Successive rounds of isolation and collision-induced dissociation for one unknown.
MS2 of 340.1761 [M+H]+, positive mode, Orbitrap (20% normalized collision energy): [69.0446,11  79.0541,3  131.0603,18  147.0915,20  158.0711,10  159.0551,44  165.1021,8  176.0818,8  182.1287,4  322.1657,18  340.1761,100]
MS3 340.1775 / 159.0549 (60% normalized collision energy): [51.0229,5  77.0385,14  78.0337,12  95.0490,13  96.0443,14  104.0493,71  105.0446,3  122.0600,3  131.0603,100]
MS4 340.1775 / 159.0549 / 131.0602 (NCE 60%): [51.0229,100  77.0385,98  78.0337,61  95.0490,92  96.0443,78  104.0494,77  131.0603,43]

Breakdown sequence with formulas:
C18H22N5O2+, minus C9H15N3O gives C9H7N2O+, minus CO gives C8H7N2+
Question: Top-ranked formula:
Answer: C18H21N5O2
Question: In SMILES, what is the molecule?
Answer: O=C(Cc1c[nH]c2cccnc12)NC1CC(Cn2cccn2)CC1O
